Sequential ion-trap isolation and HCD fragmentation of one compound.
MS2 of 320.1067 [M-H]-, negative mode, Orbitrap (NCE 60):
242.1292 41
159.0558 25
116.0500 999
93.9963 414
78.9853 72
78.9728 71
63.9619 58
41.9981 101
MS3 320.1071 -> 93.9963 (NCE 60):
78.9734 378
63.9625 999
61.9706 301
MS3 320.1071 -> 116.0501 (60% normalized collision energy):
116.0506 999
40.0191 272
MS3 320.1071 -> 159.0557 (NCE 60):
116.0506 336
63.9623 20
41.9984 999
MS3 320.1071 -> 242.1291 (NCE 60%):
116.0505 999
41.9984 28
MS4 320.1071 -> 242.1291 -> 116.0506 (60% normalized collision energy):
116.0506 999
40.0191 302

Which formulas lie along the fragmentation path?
C15H18N3O3S- -(C14H14N2O)-> CH4NO2S-
C15H18N3O3S- -(C7H12N2O3S)-> C8H6N-
C15H18N3O3S- -(C6H11NO2S)-> C9H7N2O-
C15H18N3O3S- -(CH2O2S)-> C14H16N3O- -(C6H10N2O)-> C8H6N-
MolecularFormula: C15H19N3O3S
Report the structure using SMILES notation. CS(=O)(=O)N1CCCC(NC(=O)c2cc3ccccc3[nH]2)C1
Common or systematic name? N-(1-methanesulfonylpiperidin-3-yl)-1H-indole-2-carboxamide
